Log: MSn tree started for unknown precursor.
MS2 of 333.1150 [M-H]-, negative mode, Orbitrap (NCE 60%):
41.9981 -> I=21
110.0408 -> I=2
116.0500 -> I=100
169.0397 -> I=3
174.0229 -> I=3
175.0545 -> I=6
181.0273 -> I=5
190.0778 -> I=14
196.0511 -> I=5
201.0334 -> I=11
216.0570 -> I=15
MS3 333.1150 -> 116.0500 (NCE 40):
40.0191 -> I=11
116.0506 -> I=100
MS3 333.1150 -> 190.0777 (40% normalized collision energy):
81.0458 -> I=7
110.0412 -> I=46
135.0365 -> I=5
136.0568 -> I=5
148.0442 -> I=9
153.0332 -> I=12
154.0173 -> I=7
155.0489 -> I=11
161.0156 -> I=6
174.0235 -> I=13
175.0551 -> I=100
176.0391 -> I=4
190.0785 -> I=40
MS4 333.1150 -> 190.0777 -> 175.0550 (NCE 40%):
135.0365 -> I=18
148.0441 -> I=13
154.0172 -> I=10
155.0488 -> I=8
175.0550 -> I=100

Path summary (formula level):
C19H14FN4O- -(C11H8FN3O)-> C8H6N-
C19H14FN4O- -(C9H5NO)-> C10H9FN3- -(CH3)-> C9H6FN3-
Determine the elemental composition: C19H15FN4O
Canonical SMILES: N#Cc1cccc(C(=O)Nc2ccc(-n3ccnc3C)c(F)c2)c1C
